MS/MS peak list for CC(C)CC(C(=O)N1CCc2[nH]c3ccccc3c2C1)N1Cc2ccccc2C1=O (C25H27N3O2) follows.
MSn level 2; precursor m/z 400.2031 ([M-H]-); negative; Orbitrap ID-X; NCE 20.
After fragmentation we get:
400.2008	100 (C25H26N3O2-)
257.1277	8 (C15H17N2O2-)
245.1277	64 (C14H17N2O2-)
214.1222	38 (C14H16NO-)
185.0704	11 (C11H9N2O-)
159.0914	35 (C10H11N2-)
144.0444	4 (C9H6NO-)
142.0651	12 (C10H8N-)
